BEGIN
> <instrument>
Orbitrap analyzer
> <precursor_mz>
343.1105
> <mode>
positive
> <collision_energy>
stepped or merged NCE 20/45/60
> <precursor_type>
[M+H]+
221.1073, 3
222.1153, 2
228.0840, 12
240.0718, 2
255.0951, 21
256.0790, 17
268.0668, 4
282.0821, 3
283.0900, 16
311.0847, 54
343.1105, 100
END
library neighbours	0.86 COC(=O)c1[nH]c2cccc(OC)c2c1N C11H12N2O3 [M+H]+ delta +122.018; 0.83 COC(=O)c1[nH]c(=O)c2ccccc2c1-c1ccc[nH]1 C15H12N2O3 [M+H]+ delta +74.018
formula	C18H18N2O3S
fragments	311.0847 C17H15N2O2S+, 283.0900 C16H15N2OS+, 268.0668 C15H12N2OS+, 256.0790 C15H14NOS+, 255.0951 C15H15N2S+
neutral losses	CH4O (methanol) to 311.0847
smiles	COC(=O)c1sc2nc3c(c(-c4ccc(C)o4)c2c1N)CCCC3
